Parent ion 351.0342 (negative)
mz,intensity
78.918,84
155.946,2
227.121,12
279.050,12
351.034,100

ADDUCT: [M-H]-
NEUTRAL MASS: 352.0423
FORMULA: C15H17BrN2O3
SMILES: O=C(O)C1CC2CCCCC2N1C(=O)c1ccc(Br)cn1
NAME: 1-(5-bromopyridine-2-carbonyl)-octahydro-1H-indole-2-carboxylic acid
INSTRUMENT: Bruker timsTOF Pro 2
COLLISION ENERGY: 20/40/60 eV combined
CCS: 246.1
